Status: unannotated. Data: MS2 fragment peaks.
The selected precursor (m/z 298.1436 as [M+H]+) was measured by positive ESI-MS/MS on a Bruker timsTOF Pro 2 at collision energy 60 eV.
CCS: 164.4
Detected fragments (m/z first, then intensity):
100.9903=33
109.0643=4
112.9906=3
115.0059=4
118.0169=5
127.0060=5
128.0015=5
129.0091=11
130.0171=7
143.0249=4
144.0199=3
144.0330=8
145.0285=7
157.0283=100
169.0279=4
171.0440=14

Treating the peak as [M+H]+ leaves a neutral of 298.1436 - 1.0073 = 297.1363 Da.
Even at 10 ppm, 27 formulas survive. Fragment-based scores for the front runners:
C8H17F2N7O3 +0.8 ppm, 83%
C9H21FN5O3P -0.9 ppm, 88%
C13H20ClN5O +2.3 ppm, 94%
C11H19N7OS -2.9 ppm, 92%
C11H24FN3OS2 +6.2 ppm, 85%
Result: C13H20ClN5O explains the most MS/MS signal at +2.3 ppm, RDBE 6.
Annotated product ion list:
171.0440 C6H8ClN4+, loss of C7H13NO
169.0279 C6H6ClN4+, loss of C7H15NO
157.0283 C5H6ClN4+, loss of C8H15NO
145.0285 C4H6ClN4+, loss of C9H15NO
130.0171 C4H5ClN3+, loss of C9H16N2O
128.0015 C4H3ClN3+, loss of C9H18N2O
115.0059 C4H4ClN2+, loss of C9H17N3O
112.9906 C4H2ClN2+, loss of C9H19N3O
109.0643 C7H9O+, loss of C6H12ClN5
All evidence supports C13H20ClN5O with the connectivity CC(=O)NC(C)C1CCN(c2ncnc(N)c2Cl)CC1.
